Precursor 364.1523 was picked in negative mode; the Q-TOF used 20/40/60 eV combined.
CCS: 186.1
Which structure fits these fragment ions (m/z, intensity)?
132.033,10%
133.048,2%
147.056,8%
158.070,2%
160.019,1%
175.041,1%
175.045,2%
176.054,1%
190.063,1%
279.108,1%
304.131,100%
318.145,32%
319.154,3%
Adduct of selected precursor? [M+HCOO]-
Which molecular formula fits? C16H21N3O4
Putative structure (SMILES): COc1cccn2ncc(C(=O)NCCC3(O)CCCOC3)c12
